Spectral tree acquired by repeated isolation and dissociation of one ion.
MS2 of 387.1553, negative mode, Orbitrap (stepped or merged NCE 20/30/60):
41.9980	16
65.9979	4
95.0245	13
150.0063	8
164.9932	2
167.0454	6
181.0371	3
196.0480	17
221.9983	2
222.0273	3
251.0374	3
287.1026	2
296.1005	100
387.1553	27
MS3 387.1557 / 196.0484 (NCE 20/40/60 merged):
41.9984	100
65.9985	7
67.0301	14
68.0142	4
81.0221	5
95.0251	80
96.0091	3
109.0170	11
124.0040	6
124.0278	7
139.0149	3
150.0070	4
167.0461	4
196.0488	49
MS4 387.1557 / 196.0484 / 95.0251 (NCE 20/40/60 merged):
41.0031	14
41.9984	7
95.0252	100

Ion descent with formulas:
C20H23N2O6-, minus C12H15O2 gives C8H8N2O4-
1. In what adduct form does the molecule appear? [M-H]-
2. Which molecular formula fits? C20H24N2O6
3. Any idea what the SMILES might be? CCOC(=O)c1c(OCc2ccccc2)c(=O)ccn1NC(=O)OC(C)(C)C
